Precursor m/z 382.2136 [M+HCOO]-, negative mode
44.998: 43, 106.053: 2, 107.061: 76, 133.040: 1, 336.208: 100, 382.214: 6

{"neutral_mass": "337.2154", "candidate_formulas": "C21H27N3O (0.0 ppm), C13H29ClFN7 (-0.9 ppm), C13H31N5O3S (+1.9 ppm), C14H24FN9 (+4.5 ppm); 8 CHNOPSFCl formulas within 5 ppm", "formula": "C21H27N3O", "precursor_ion": "C22H28N3O3-", "smiles": "O=C(NCC1(Cc2ccccc2)CCCCC1)C1CC1c1c[nH]cn1", "name": "rac-(1R,2R)-N-[(1-benzylcyclohexyl)methyl]-2-(1H-imidazol-4-yl)cyclopropane-1-carboxamide", "instrument": "Orbitrap ID-X, MSn scans merged into one pseudo-MS2", "collision_energy": "merged NCE 15/20/40/60"}
